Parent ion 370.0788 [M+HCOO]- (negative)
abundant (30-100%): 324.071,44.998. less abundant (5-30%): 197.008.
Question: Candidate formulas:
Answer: C12H15ClF3N3O2 (+0.3 ppm), C10H20ClN5OS2 (+2.5 ppm), C16H12FN5S (+2.6 ppm), C7H16Cl2F3N7 (+3.0 ppm), C8H17F2NO10 (-4.5 ppm); 32 CHNOPSFCl formulas within 5 ppm
Question: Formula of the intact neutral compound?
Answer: C12H15ClF3N3O2
Question: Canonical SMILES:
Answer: Cc1c(Cl)c(C(F)(F)F)nn1CC(=O)NCC1CCCO1
Question: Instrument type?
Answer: Orbitrap ID-X
Question: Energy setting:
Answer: NCE 15
